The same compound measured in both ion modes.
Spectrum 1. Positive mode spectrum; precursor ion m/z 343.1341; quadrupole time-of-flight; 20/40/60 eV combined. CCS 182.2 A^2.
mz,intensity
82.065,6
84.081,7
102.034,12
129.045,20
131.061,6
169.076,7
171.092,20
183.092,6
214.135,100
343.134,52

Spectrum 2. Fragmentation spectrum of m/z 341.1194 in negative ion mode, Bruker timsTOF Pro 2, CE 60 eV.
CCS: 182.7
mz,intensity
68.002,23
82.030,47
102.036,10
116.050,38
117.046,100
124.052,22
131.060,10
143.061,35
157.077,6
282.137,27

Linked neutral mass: 342.1268 from 343.1341 as [M+H]+, 342.1267 from 341.1194 as [M-H]-
What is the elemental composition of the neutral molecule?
C16H18N6OS
Give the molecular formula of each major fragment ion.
from the [M+H]+ precursor, 214.135 C13H16N3+; 171.092 C11H11N2+; 169.076 C11H9N2+; 129.045 C8H5N2+; 102.034 C7H4N+
Report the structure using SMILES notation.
c1(C#N)ccc(N2CCCN(CC(=O)Nc3nncs3)CC2)cc1
